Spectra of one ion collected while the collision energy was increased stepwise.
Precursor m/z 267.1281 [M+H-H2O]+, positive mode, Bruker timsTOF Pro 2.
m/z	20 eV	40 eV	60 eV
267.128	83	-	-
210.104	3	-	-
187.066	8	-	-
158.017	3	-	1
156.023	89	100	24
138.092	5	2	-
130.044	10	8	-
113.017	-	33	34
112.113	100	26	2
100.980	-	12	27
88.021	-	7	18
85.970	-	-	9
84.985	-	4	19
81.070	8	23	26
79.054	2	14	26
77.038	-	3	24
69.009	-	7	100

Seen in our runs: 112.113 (C7H14N+) tops the low-energy scan, 69.009 (C2HN2O+) tops the high-energy scan.
formula	C12H20N4O2S
smiles	CN(CC1(O)CCCC1)C(=O)Nc1nnc(CC)s1
